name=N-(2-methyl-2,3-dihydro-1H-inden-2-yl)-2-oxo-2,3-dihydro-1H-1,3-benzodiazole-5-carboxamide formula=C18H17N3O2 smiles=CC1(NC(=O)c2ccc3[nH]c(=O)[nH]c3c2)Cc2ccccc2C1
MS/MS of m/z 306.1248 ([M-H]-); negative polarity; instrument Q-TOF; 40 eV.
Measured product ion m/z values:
176.0470 / 100% = C8H6N3O2-, 133.0411 / 48% = C7H5N2O-, 158.0365 / 19% = C8H4N3O-, 306.1257 / 8% = C18H16N3O2-, 132.0335 / 4% = C7H4N2O-
CCS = 184.4
